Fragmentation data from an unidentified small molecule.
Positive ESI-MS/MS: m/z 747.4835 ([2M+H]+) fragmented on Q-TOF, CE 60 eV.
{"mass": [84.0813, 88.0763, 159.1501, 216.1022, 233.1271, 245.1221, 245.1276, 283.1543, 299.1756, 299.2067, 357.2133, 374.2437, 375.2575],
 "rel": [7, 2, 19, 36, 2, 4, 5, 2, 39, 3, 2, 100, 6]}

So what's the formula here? C21H31N3O3
Substructures: amide, lactam, primary amine, benzene ring, piperidine
Give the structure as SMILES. Cc1ccc(N2CCC(C(=O)N3CCC(OCCCN)CC3)C2=O)cc1C
